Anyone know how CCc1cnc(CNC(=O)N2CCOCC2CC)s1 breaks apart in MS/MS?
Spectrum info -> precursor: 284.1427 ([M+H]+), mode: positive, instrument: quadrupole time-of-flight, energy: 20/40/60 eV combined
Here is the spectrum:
- large: 116.1078 [C6H14NO+] 126.0380 [C6H8NS+] 169.0438 [C7H9N2OS+]
- medium: 99.0272
- small: 70.0300 [C3H4NO+] 88.0402 [C3H6NO2+] 142.0871 [C7H12NO2+] 284.1432 [C13H22N3O2S+]
Ion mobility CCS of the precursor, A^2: 168.1
